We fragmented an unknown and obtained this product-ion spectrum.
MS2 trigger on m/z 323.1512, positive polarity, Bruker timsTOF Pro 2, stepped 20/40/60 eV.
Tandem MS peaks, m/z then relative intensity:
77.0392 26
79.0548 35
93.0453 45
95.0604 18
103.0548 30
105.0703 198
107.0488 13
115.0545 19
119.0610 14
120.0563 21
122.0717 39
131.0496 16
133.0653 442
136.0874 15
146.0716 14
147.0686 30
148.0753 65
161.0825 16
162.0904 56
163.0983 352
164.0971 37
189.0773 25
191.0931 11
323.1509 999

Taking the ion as [M+H]+, the neutral mass is 323.1512 - 1.0073 = 322.1439 Da.
Elemental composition C18H18N4O2 (+2.9 ppm, RDBE 12), picked from 38 formulas within 10 ppm.
Consistent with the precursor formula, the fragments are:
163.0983 C8H11N4+, loss of C10H8O2
162.0904 C10H12NO+, loss of C8H7N3O
148.0753 C9H10NO+, loss of C9H9N3O
133.0653 C9H9O+, loss of C9H10N4O
105.0703 C8H9+, loss of C10H10N4O2
103.0548 C8H7+, loss of C10H12N4O2
79.0548 C6H7+, loss of C12H12N4O2
Match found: C18H18N4O2 / Cc1nn(C)c2ncc(NC(=O)C3CCc4cccc(O)c43)cc12
